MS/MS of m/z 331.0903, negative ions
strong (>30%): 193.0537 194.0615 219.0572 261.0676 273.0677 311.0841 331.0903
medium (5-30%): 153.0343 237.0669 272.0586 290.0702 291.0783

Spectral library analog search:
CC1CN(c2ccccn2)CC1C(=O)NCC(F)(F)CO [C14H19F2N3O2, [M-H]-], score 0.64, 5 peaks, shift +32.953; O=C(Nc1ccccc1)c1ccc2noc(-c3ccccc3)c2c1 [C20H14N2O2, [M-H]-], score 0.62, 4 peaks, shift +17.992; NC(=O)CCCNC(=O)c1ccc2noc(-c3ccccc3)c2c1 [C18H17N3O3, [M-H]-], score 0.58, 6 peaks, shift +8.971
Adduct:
[M-H]-
Molecular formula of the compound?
C17H14F2N2O3
Which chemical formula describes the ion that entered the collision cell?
C17H13F2N2O3-
Assign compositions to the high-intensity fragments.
311.0841 C17H12FN2O3-, 219.0572 C11H8FN2O2-, 194.0615 C13H8NO-
Losses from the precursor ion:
FH (hydrogen fluoride) to 311.0841
Proposed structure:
O=C(NCC(F)(F)CO)c1ccc2noc(-c3ccccc3)c2c1
Which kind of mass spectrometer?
Bruker timsTOF Pro 2
Collision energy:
20/40/60 eV combined
CCS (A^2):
177.9
